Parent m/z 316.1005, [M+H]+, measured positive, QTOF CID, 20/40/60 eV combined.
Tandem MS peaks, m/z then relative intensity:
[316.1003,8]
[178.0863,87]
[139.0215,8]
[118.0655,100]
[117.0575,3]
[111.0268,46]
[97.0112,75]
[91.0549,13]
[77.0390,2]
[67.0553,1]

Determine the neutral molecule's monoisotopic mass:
315.0929
Formula:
C17H17NO3S
What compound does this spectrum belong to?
methyl 1-[3-(thiophen-3-yl)propanoyl]-2,3-dihydro-1H-indole-3-carboxylate
Suggested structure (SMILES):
COC(=O)C1CN(C(=O)CCc2ccsc2)c2ccccc21
